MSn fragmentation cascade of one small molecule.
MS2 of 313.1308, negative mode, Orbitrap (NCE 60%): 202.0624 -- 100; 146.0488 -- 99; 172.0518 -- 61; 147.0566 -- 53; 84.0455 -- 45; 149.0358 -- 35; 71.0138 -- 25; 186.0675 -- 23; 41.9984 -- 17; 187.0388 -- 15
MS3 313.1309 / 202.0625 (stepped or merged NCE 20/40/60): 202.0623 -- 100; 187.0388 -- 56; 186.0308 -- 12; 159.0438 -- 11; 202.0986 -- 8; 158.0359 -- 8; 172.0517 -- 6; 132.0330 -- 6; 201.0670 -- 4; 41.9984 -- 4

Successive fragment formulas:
C16H17N4O3-, minus C6H9NO gives C10H8N3O2-
{"adduct": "[M-H]-", "formula": "C16H18N4O3", "smiles": "CCc1nocc1CN(C)C(=O)c1ccc2[nH]c(=O)n(C)c2c1"}
